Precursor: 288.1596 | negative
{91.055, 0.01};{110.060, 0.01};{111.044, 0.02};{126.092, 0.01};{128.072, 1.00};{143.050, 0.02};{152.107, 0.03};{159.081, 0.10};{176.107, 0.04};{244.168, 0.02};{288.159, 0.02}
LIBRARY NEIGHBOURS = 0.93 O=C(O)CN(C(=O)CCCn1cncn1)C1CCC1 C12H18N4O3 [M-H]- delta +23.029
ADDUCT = [M-H]-
FORMULA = C17H23NO3
FRAGMENTS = 176.107 C11H14NO-, 159.081 C11H11O-, 152.107 C9H14NO-, 128.072 C6H10NO2-
RDBE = 7
GROUPS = carboxylic acid, amide, benzene ring
SMILES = Cc1ccccc1C(C)CC(=O)NC1CCC(C(=O)O)C1
INSTRUMENT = Bruker timsTOF Pro 2
COLLISION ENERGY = 40 eV
CCS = 183.3
